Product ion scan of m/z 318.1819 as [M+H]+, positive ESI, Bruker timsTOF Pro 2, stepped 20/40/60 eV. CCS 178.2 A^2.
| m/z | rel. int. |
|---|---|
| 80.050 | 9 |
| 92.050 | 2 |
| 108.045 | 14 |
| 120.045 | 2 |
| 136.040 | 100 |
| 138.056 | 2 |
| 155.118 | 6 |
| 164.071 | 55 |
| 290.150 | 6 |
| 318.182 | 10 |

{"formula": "C17H23N3O3", "smiles": "CCOc1nc(C)ccc1C(=O)N1CCCC2C(=O)N(C)CC21"}
